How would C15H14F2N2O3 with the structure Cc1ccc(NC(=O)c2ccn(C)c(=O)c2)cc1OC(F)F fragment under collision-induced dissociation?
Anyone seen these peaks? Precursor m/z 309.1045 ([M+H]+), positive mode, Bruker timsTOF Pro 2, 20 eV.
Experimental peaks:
Product m/z    rel_int %      annotation
309.105        44             C15H15F2N2O3+
289.099        13             C15H14FN2O3+
269.100        9
241.098        100            C14H13N2O2+
200.071        12
199.087        13
